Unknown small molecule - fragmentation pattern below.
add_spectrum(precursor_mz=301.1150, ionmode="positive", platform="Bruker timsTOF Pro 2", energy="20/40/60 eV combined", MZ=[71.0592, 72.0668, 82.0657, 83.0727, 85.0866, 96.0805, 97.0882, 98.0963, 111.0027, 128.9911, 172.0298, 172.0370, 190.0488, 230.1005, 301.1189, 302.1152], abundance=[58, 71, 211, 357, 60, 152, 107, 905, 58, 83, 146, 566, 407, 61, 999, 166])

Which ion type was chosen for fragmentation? [M+Na]+. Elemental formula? C14H18N2O4. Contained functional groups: carboxylic acid; amide; pyridine. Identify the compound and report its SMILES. Cc1ccn(CC(=O)NC(CC2CC2)C(=O)O)c(=O)c1.
